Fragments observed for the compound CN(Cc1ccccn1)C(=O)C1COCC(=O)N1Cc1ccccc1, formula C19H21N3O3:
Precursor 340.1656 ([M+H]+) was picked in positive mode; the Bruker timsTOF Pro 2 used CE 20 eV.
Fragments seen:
91.055/65 <C7H7+>
123.092/34 <C7H11N2+>
190.087/27 <C11H12NO2+>
248.103/4 <C12H14N3O3+>
340.166/100 <C19H22N3O3+>
